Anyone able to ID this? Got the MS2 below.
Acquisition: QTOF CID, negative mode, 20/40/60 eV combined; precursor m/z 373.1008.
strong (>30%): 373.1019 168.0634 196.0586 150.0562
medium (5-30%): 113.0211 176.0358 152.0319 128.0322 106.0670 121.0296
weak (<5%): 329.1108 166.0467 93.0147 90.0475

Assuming [M-H]-, subtracting the adduct gives 373.1008 + 1.0073 = 374.1081 Da for the neutral.
Taking C19H16F2N2O4 from the 136 candidates at 10 ppm (+0.7 ppm error, RDBE 12).
Proposed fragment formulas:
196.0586 C10H8F2NO-, loss of C9H7NO3
176.0358 C9H6NO3-, loss of C10H9F2NO
168.0634 C9H8F2N-, loss of C10H7NO4
150.0562 C8H8NO2-, loss of C11H7F2NO2
113.0211 C6H3F2-, loss of C13H12N2O4
Verdict: O=C(O)c1ccc(CNC(=O)C2CCN(c3ccc(F)c(F)c3)C2=O)cc1 (formula C19H16F2N2O4).
